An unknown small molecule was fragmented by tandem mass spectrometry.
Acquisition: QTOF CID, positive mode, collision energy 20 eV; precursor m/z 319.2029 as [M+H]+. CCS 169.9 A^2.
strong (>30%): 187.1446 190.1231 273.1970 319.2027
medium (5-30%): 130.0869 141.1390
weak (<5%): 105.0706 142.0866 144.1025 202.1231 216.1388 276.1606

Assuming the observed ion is [M+H]+, M is 319.2029 - 1.0073 = 318.1956 Da.
Tolerance 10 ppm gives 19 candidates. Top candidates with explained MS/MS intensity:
C18H26N2O3 +4.0 ppm, 98%
C8H24F2N8O3 +5.3 ppm, 44%
C11H23FN8O2 +8.9 ppm, 59%
C15H28ClFN4 -9.5 ppm, 66%
Only C18H26N2O3 explains m/z 187.1446, assigning it to C9H19N2O2+; C15H28ClFN4 does not.
C18H26N2O3 accounts for the largest share of fragment intensity and is selected (+4.0 ppm, RDBE 7).
Interpretation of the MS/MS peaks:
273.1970 C17H25N2O+, loss of formic acid (or H2O + CO) (CH2O2)
190.1231 C12H16NO+, loss of C6H11NO2
187.1446 C9H19N2O2+, loss of C9H8O
141.1390 C8H17N2+, loss of C10H10O3
130.0869 C6H12NO2+, loss of C12H15NO
Which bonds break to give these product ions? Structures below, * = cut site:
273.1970 *C(CC)N1CCCN(C(=O)CCc2ccccc2)CC1
187.1446 *N1CCCN(C(CC)C(=O)O)CC1
141.1390 *C(CC)N1CCCN(*)CC1
Annotated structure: 2-[4-(3-phenylpropanoyl)-1,4-diazepan-1-yl]butanoic acid (C18H26N2O3), C1CN(C(=O)CCc2ccccc2)CCCN1C(CC)C(=O)O
